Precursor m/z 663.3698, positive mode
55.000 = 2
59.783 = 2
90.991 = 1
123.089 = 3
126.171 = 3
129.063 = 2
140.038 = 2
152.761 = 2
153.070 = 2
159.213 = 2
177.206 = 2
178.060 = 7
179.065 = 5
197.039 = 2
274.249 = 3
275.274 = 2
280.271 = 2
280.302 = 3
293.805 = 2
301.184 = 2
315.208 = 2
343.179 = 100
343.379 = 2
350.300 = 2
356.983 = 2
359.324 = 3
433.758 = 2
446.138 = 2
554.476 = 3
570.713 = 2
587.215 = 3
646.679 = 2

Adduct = [2M+Na]+
Neutral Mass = 320.1900
Formula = C18H25FN2O2
Fragments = 343.179 C18H25FN2NaO2+
Smiles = CCC1(CNC(=O)N2CCOC(c3cccc(F)c3)C2)CCC1
Name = N-[(1-ethylcyclobutyl)methyl]-2-(3-fluorophenyl)morpholine-4-carboxamide
Instrument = Bruker timsTOF Pro 2
Collision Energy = 60 eV
Ccs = 293.2
